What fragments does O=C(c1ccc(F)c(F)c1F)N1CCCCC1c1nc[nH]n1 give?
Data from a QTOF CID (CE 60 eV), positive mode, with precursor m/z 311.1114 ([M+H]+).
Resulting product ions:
(81.0140,16)
(108.0561,3)
(120.0563,3)
(131.0108,69)
(159.0084,100)
